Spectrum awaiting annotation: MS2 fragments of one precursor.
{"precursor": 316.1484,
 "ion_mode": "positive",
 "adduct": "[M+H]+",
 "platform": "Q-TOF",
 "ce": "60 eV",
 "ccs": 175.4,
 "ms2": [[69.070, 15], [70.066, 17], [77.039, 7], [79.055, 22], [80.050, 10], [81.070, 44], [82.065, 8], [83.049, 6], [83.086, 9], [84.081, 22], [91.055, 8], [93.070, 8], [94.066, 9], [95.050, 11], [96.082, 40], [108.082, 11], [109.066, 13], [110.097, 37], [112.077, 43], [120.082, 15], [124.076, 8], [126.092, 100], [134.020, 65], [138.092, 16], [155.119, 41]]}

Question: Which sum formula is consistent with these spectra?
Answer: C17H21N3OS
Question: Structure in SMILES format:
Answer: NC(=O)CC1CCCN(Cc2nc(-c3ccccc3)cs2)C1
Question: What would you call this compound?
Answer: 2-{1-[(4-phenyl-1,3-thiazol-2-yl)methyl]piperidin-3-yl}acetamide
